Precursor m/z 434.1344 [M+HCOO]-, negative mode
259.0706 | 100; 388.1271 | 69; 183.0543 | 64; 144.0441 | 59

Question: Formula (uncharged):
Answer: C22H19N3O4
Question: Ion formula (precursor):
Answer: C23H20N3O6-
Question: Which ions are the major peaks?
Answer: 388.1271 C22H18N3O4-, 259.0706 C13H11N2O4-, 144.0441 C9H6NO-
Question: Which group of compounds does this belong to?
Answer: Organic acids and derivatives / Carboxylic acids and derivatives
Question: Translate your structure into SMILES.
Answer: COC(=O)C(Cc1c[nH]c2ccccc12)NC(=O)c1cc(=O)[nH]c2ccccc12
Question: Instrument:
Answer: Orbitrap ID-X
Question: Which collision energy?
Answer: merged NCE 15/20/60
